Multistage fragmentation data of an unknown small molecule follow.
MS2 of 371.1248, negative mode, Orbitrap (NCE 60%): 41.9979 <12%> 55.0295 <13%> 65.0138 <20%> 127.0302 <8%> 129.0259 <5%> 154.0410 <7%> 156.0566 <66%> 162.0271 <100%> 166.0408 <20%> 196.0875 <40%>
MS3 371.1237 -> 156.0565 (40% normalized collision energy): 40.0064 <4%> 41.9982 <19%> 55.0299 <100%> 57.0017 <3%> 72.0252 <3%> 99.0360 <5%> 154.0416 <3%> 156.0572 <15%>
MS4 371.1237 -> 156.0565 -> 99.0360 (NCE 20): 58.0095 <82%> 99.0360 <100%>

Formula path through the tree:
C15H15F4N6O- -(C6H9F4N3O)-> C9H6N3-
Adduct	[M-H]-
Formula	C15H16F4N6O
Smiles	n1cnc(N2CC(CN(C)c3nc(C)c(F)c(=O)[nH]3)C2)cc1C(F)(F)F
